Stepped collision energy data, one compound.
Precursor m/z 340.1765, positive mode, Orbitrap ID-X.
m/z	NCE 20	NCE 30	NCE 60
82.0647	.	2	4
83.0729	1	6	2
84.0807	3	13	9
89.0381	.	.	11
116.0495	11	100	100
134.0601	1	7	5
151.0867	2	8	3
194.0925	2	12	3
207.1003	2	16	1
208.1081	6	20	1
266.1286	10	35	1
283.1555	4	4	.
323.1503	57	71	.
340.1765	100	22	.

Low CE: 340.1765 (C18H22N5O2+) most intense. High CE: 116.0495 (C8H6N+) most intense.
1. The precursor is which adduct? [M+H]+
2. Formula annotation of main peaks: 323.1503 C18H19N4O2+; 266.1286 C16H16N3O+; 208.1081 C10H14N3O2+; 207.1003 C10H13N3O2+; 194.0925 C9H12N3O2+; 116.0495 C8H6N+; 89.0381 C7H5+; 84.0807 C5H10N+
3. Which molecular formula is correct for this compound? C18H21N5O2
4. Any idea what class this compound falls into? Benzenoids > Benzene and substituted derivatives > Benzonitriles
5. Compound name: Alogliptin
6. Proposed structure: Cn1c(=O)cc(N2CCCC(N)C2)n(Cc2ccccc2C#N)c1=O
